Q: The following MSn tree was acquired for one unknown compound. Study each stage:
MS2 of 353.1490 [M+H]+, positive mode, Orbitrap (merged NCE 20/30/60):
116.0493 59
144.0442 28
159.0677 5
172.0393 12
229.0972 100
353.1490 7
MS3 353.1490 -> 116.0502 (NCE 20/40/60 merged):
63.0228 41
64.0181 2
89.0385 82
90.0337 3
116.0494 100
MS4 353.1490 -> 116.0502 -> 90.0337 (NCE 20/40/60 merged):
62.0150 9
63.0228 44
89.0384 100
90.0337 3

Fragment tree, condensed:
C20H21N2O4+ -(C12H15NO4)-> C8H6N+ -(C2H2)-> C6H4N+
Give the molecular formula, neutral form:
C20H20N2O4
Candidate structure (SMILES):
COc1ccccc1OCCN(C)C(=O)c1cc(=O)[nH]c2ccccc12
